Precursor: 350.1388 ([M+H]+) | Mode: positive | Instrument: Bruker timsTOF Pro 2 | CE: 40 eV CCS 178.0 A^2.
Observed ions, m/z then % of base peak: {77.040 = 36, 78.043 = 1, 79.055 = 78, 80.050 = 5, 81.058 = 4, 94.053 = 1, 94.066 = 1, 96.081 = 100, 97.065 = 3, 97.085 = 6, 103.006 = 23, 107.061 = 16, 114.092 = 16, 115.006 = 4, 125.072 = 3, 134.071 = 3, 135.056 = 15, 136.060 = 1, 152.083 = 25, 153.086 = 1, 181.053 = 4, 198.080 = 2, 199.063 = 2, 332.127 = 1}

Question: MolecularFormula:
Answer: C16H20ClN5O2
Question: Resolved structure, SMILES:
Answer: O=C(CCc1cncnc1)NC1CC(Cn2cc(Cl)cn2)CC1O
